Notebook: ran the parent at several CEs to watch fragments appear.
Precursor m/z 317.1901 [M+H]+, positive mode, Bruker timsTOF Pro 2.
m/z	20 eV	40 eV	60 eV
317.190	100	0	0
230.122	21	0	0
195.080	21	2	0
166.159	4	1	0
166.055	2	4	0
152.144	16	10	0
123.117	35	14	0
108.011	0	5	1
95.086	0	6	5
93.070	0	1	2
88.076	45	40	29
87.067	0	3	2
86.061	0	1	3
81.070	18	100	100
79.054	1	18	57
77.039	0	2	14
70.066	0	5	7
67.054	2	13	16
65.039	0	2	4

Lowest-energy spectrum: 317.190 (C15H29N2O3S+) on top. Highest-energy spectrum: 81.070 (C6H9+) on top.
Fragments	230.122 C11H20NO2S+; 152.144 C10H18N+; 123.117 C9H15+; 88.076 C4H10NO+; 81.070 C6H9+; 79.054 C6H7+; 77.039 C6H5+; 67.054 C5H7+
Formula	C15H28N2O3S
Smiles	O=S(=O)(CCNC1CCCC(C2CC2)C1)N1CCOCC1
